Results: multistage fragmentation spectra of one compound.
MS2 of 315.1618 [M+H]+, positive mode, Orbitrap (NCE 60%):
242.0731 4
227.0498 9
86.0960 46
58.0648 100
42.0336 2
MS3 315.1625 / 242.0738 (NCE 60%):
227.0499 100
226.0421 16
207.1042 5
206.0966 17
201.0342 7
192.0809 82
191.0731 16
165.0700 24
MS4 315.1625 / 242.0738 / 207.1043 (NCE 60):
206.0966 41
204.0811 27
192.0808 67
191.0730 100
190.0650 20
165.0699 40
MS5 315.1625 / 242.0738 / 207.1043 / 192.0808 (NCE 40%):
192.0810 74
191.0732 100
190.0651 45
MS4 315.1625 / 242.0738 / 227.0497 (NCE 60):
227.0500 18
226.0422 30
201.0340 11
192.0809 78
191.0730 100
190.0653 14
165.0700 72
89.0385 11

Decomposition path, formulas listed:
C19H24ClN2+, minus C4H11N gives C15H13ClN+, minus Cl gives C15H13N+, minus CH3 gives C14H10N+
C19H24ClN2+, minus C4H11N gives C15H13ClN+, minus CH3 gives C14H10ClN+
1. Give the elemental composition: C19H23ClN2
2. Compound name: clomipramine
3. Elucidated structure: CN(C)CCCN1c2ccccc2CCc2ccc(Cl)cc21
